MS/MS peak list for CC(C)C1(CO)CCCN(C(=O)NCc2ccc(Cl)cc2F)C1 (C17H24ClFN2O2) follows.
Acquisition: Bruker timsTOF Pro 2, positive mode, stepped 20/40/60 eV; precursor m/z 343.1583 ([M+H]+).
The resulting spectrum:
above 30% of base peak at m/z 140.144 [C9H18N+] / 158.155 [C9H20NO+] / 184.134 [C10H18NO2+] / 343.159 [C17H25ClFN2O2+].
5-30% at m/z 70.066 [C4H8N+] / 81.070 [C6H9+] / 84.081 [C5H10N+] / 98.097 [C6H12N+] / 109.102 [C8H13+] / 143.007 [C7H5ClF+].
CCS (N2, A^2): 179.3
